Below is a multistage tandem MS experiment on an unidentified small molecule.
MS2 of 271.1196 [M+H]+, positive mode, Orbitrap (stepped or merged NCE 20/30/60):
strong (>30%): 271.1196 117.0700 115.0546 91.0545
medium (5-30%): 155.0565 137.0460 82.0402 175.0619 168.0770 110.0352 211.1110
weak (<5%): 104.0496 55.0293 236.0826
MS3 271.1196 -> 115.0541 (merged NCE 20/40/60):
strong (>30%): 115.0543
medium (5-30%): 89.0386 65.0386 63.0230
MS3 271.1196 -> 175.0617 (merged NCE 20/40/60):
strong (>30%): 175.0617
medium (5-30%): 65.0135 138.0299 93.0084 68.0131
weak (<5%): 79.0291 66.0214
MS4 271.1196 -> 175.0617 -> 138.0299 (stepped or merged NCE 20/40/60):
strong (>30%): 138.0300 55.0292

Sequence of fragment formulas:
C14H15N4O2+ -(C5H8N4O2)-> C9H7+
C14H15N4O2+ -(C6H8O)-> C8H7N4O+
Deduce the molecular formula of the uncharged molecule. C14H14N4O2. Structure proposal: O=C(NO)c1cnc(NC2(c3ccccc3)CC2)nc1.
